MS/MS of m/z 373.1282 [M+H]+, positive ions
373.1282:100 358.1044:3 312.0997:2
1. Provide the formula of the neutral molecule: C20H20O7
2. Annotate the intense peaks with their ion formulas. 358.1044 C19H18O7+
3. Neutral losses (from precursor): CH3 (a methyl radical) to 358.1044
4. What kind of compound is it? O-methylated flavonoids
5. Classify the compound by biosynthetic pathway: Shikimates and Phenylpropanoids > Flavonoids > Flavones
6. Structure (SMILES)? COc1ccc(-c2cc(=O)c3c(OC)c(OC)c(OC)cc3o2)cc1OC
7. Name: Sinensetin
8. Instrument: Orbitrap ID-X
9. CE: 20% (normalized)
